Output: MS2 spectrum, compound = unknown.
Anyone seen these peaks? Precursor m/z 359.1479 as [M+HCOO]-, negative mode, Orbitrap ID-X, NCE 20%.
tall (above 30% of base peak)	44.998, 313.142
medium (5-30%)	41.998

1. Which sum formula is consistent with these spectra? C15H18N6O2
2. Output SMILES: NC(=O)c1ccc(C(=O)N2CCCC(Cn3ccnn3)C2)nc1
